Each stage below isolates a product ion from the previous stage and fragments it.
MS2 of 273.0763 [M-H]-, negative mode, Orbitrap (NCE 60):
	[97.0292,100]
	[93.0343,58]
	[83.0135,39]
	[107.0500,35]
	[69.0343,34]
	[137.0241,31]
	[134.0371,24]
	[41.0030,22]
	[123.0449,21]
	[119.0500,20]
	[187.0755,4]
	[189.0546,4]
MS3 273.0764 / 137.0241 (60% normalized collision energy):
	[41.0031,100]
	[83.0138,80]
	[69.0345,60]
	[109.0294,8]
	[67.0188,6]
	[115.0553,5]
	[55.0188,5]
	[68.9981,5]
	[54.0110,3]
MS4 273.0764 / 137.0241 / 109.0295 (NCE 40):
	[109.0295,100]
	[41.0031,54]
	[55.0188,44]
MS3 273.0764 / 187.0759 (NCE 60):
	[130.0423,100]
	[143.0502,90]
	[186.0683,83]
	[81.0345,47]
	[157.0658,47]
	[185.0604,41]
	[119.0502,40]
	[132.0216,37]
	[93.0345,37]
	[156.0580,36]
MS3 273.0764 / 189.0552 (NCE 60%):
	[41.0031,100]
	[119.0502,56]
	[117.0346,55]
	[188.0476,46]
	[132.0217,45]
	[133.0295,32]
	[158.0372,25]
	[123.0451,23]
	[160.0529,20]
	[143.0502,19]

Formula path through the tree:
C15H13O5-, minus C8H8O2 gives C7H5O3-, minus CO gives C6H5O2-
C15H13O5-, minus C3H2O3 gives C12H11O2-
1. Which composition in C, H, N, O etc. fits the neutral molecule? C15H14O5
2. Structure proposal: Oc1ccc(C2Oc3cc(O)cc(O)c3CC2O)cc1
3. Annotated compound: (+)-Afzelechin
4. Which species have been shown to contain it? Prunus persica, Cassia fistula and others
